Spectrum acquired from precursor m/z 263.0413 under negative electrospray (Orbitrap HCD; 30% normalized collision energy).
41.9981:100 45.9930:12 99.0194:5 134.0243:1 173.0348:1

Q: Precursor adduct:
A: [M-H]-
Q: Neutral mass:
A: 264.0495
Q: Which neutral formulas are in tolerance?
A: C11H15ClFO2P (+1.3 ppm), C10H16O4S2 (-1.6 ppm), C9H12O9 (+1.7 ppm), C11H9FN4OS (+1.8 ppm), C10H8N4O5 (-3.4 ppm); 18 CHNOPSFCl formulas within 5 ppm
Q: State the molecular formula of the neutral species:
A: C10H8N4O5
Q: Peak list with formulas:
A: 99.0194 C3H3N2O2-; 45.9930 NO2-; 41.9981 CNO-
Q: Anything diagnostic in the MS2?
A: 41.9981 = cyanate
Q: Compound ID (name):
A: Furagin
Q: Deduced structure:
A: O=C1CN(N=CC=Cc2ccc([N+](=O)[O-])o2)C(=O)N1
